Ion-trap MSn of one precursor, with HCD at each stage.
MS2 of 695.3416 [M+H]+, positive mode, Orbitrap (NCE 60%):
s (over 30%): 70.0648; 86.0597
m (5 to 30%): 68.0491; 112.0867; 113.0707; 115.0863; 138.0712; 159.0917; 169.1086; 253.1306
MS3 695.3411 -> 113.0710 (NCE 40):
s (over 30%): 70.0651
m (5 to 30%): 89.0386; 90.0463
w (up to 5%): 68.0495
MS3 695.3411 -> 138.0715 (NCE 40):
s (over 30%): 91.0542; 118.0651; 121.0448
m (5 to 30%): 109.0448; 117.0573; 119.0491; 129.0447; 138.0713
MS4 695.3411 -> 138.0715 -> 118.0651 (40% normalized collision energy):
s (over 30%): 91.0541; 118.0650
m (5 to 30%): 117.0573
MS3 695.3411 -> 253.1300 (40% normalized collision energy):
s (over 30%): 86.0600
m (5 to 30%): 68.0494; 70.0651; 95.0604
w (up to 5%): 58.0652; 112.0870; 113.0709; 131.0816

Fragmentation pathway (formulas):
C33H44FN10O6+ -(C28H35FN8O5)-> C5H9N2O+
C33H44FN10O6+ -(C25H35N9O6)-> C8H9FN+ -(FH)-> C8H8N+
C33H44FN10O6+ -(C22H27FN6O3)-> C11H17N4O3+
FORMULA	C33H43FN10O6
SMILES	NC(=O)C(Cc1c[nH]c2ccccc12)NC(=O)CNC(=O)C(CCCN=C(N)N)NC(=O)C1CC(O)CN1C(=O)C(N)Cc1ccc(F)cc1
NAME	Nemifitide
